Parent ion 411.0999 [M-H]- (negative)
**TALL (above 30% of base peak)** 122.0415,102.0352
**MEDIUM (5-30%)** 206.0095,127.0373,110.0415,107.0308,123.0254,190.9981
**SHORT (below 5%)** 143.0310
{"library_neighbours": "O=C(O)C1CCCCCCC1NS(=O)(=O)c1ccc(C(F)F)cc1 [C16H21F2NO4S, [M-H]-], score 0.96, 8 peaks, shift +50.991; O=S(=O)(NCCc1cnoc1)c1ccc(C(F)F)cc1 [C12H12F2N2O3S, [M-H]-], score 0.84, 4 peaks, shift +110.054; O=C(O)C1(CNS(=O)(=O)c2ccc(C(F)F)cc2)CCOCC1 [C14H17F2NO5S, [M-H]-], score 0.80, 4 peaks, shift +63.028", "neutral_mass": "412.1068", "candidate_formulas": "C19H19F3N2O3S (+0.8 ppm), C17H26Cl2O7 (+3.9 ppm), C20H12N8O3 (+9.6 ppm); 239 CHNOPSFCl formulas within 10 ppm", "formula": "C19H19F3N2O3S", "rdbe": "10", "smiles": "O=C(Nc1ccc(F)cc1)C1CCN(S(=O)(=O)c2ccc(C(F)F)cc2)CC1", "instrument": "Bruker timsTOF Pro 2", "collision_energy": "60 eV", "ccs": "183.3"}
